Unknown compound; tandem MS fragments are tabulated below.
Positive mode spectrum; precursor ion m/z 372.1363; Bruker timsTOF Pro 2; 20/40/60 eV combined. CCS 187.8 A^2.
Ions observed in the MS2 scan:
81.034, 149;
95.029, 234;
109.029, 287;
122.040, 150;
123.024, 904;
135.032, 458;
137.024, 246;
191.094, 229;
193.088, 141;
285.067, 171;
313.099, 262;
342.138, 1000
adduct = [M+H]+
neutral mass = 371.1281
precursor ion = C19H19FN3O4+
fragments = 123.024 C7H4FO+, 122.040 C7H5FN+, 95.029 C6H4F+
formula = C19H18FN3O4
rdbe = 12
groups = amide; benzene ring; aryl fluoride
smiles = CCOc1ccc(-c2nonc2NC(=O)c2ccccc2F)cc1OCC
